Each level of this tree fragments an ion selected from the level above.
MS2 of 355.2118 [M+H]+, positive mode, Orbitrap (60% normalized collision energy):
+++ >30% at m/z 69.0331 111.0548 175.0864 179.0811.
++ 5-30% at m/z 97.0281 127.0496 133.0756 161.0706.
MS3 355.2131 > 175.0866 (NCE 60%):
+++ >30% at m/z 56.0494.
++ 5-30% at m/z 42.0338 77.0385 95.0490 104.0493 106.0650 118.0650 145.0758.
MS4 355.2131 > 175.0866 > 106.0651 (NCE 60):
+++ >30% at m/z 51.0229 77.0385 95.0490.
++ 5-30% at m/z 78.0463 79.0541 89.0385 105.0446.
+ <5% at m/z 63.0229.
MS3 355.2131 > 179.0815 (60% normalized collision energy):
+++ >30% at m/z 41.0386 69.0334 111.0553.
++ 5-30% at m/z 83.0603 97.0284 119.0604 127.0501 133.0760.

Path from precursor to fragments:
C20H27N4O2+ -(C10H16N2O)-> C10H11N2O+ -(C3H3NO)-> C7H8N+
C20H27N4O2+ -(C11H16N2)-> C9H11N2O2+
What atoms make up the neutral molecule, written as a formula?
C20H26N4O2
Structure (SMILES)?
Cn1ccnc1C1OCCC1C(=O)N1CCCN(c2ccccc2)CC1
